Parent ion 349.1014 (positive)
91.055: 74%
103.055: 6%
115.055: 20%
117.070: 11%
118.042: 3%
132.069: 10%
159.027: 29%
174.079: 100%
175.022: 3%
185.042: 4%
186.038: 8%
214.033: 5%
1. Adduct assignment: [M+H]+
2. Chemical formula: C20H16N2O2S
3. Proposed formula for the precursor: C20H17N2O2S+
4. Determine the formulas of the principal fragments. 175.022 C10H7OS+; 174.079 C10H10N2O+; 159.027 C10H7S+; 132.069 C8H8N2+; 91.055 C7H7+
5. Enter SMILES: O=S(Cc1nnc(Cc2ccccc2)o1)c1ccc2ccccc2c1
6. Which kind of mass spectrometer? Bruker timsTOF Pro 2
7. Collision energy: 20/40/60 eV combined
8. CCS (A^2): 174.7
